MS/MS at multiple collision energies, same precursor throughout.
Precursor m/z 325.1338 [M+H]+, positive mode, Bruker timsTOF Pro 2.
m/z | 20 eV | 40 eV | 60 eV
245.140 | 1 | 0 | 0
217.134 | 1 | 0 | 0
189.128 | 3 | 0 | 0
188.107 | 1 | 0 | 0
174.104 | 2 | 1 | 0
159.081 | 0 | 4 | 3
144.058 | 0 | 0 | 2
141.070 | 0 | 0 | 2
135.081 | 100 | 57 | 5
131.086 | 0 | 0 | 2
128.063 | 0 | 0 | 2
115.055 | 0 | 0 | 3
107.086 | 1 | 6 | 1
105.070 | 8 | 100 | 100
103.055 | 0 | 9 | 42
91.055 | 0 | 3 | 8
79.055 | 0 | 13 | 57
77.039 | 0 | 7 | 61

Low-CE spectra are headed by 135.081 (C9H11O+); high-CE spectra are headed by 105.070 (C8H9+).
1. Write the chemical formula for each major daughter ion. 135.081 C9H11O+; 105.070 C8H9+; 103.055 C8H7+; 79.055 C6H7+; 77.039 C6H5+
2. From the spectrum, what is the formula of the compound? C14H20N4O3S
3. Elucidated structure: COc1cccc(Cn2nnc(C(C)(C)S(C)(=O)=O)n2)c1C
4. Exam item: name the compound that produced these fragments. 5-(2-methanesulfonylpropan-2-yl)-2-[(3-methoxy-2-methylphenyl)methyl]-2H-1,2,3,4-tetrazole
